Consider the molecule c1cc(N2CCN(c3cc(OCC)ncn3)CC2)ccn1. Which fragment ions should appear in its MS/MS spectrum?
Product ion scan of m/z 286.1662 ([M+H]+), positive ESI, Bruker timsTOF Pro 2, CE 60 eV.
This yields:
78.0342 8 C5H4N+
79.0418 24 C5H5N+
80.0499 14 C5H6N+
82.0660 8
92.0497 13 C6H6N+
93.0575 62
94.0290 19 C5H4NO+
94.0653 36
95.0615 14 C5H7N2+
96.0450 32
107.0608 19 C6H7N2+
109.0765 100 C6H9N2+
121.0764 37 C7H9N2+
136.0876 10 C7H10N3+
137.0717 77 C7H9N2O+
164.0827 63 C8H10N3O+
